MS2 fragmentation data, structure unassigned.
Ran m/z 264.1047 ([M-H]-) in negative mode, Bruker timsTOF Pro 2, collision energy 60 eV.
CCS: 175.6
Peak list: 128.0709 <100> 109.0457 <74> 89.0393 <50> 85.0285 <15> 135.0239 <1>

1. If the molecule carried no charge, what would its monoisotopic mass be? 265.1114
2. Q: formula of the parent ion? C14H15FNO3-
3. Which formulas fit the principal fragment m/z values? 128.0709 C6H10NO2-, 109.0457 C7H6F-, 89.0393 C7H5-, 85.0285 C4H5O2-
4. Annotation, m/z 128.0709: C6H10NO2-
5. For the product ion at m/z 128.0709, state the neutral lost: C8H5FO
6. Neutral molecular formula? C14H16FNO3
7. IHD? 7
8. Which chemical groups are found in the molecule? carboxylic acid, amide, benzene ring, pyrrolidine, aryl fluoride
9. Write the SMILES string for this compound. CC1(C(=O)O)CCN(C(=O)Cc2cccc(F)c2)C1
